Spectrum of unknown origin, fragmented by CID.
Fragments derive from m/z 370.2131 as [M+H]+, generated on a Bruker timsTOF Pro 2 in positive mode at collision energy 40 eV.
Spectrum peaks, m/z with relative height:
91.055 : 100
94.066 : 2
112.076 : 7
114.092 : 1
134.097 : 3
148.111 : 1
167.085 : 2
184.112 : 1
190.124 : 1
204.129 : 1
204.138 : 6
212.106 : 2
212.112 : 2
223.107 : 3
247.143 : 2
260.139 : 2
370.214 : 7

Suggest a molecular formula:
C21H27N3O3
What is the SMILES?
O=C(NCC1CN(Cc2ccccc2)CCCO1)c1onc2c1CCCC2
